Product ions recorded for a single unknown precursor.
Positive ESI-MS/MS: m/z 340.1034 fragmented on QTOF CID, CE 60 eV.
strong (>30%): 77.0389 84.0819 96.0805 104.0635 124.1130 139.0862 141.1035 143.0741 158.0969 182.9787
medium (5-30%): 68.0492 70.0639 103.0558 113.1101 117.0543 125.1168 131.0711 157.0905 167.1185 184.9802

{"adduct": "[M+H]+", "formula": "C15H22BrN3O", "smiles": "Cc1cccc(CNC(=O)NC2CCN(C)CC2)c1Br", "name": "1-[(2-bromo-3-methylphenyl)methyl]-3-(1-methylpiperidin-4-yl)urea"}
